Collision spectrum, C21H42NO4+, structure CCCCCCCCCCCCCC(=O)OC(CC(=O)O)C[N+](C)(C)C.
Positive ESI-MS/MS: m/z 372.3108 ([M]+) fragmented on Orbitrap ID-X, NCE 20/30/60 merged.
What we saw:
Dominant, >30%: [85.0282]
Intermediate, 5-30%: [57.0334 60.0806 313.2381 372.3118]
Minor, <5%: [57.0698 144.1018 211.2058]
